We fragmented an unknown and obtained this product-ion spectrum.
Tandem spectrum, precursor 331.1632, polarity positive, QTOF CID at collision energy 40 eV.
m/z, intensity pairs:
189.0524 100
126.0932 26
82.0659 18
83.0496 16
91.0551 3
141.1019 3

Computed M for [M+H]+: 331.1632 - 1.0073 = 330.1559
formula_candidates=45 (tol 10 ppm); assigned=C16H21F3N2O2; error=+1.2 ppm; rdbe=6
Going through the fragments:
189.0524 C9H8F3O+, loss of C7H14N2O
126.0932 C7H12NO+, loss of C9H10F3NO
83.0496 C5H7O+, loss of C11H15F3N2O
82.0659 C5H8N+, loss of C11H14F3NO2
Bond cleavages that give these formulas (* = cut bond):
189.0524 *Cc1ccc(OCC(F)(F)F)cc1
126.0932 *C(=O)CC1CCNCC1
82.0659 *C1CCNCC1
Result: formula C16H21F3N2O2, SMILES O=C(CC1CCNCC1)NCc1ccc(OCC(F)(F)F)cc1
